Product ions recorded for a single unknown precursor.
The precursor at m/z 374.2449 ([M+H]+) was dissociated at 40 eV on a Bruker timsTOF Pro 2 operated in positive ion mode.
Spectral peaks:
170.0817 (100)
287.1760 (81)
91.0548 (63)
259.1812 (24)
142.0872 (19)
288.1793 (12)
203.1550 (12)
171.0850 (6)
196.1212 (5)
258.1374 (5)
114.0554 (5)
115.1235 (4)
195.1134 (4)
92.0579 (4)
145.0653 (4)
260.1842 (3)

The [M+H]+ assignment implies a neutral mass of 374.2449 - 1.0073 = 373.2376 Da.
For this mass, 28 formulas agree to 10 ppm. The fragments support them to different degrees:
C14H31N9OS +1.1 ppm, 84%
C21H31N3O3 +2.9 ppm, 94%
C16H32ClN7O +5.2 ppm, 75%
C15H32N7O2P +5.7 ppm, 94%
C14H28FN9O2 +7.0 ppm, 65%
Candidate C21H31N3O3 preferred (+2.9 ppm, RDBE 8); candidates such as C15H32N7O2P achieve the same coverage only with more heteroatom kinds.
Given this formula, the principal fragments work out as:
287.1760 C17H23N2O2+, loss of morpholine (C4H9NO)
259.1812 C16H23N2O+, loss of C5H9NO2
203.1550 C13H19N2+, loss of C8H13NO3
196.1212 C10H16N2O2+, loss of C11H16NO
170.0817 C8H12NO3+, loss of C13H20N2
142.0872 C7H12NO2+, loss of C14H20N2O
91.0548 C7H7+, loss of C14H25N3O3; benzyl/tropylium
Cleaved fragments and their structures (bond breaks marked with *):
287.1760 *C(=O)CCC(=O)N1CCN(Cc2ccccc2)C(CC)C1
259.1812 *CCC(=O)N1CCN(Cc2ccccc2)C(CC)C1
203.1550 *N1CCN(Cc2ccccc2)C(CC)C1
196.1212 *C(=O)CCC(=O)N1CCN(*)C(CC)C1
Structure: CCC1CN(C(=O)CCC(=O)N2CCOCC2)CCN1Cc1ccccc1 (C21H31N3O3).
